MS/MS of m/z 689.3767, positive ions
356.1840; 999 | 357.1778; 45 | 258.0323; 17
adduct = [2M+Na]+
formula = C19H27NO4
fragments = 356.1840 C19H27NNaO4+
groups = amide, alcohol, methoxy, benzene ring, pyrrolidine
smiles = COc1cccc(OC)c1C(=O)N1CCCC1C1CCCCC1O
instrument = Bruker timsTOF Pro 2
collision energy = 60 eV
ccs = 254.7
